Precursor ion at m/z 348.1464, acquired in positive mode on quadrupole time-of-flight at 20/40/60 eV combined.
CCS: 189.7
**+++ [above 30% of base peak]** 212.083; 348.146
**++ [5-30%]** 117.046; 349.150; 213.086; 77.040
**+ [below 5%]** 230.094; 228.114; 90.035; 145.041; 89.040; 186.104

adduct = [M+H]+
precursor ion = C19H18N5O2+
fragments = 212.083 C12H10N3O+, 145.041 C8H5N2O+, 117.046 C7H5N2+, 90.035 C6H4N+, 77.040 C6H5+
diagnostic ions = 77.040 = phenyl
formula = C19H17N5O2
smiles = O=C(c1nc(C2CC2)n(-c2ccccc2)n1)N1CCOc2ncccc21
